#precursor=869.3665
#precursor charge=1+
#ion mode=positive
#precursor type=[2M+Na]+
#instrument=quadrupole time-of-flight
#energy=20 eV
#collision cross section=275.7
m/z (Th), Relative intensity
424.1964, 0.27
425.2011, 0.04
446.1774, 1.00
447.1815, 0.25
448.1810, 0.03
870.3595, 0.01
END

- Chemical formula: C20H24F3N5O2
